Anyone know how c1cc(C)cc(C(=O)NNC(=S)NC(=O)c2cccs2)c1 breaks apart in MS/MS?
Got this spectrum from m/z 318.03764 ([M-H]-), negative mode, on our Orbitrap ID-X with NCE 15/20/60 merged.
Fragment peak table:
strong (>30%): 150.99653 284.04902 191.02767 [C9H7N2OS-]
medium (5-30%): 159.05572 82.99556 [C4H3S-] 57.97518 [CNS-] 318.03662 [C14H12N3O2S2-] 182.96837 [C6H3N2OS2-]
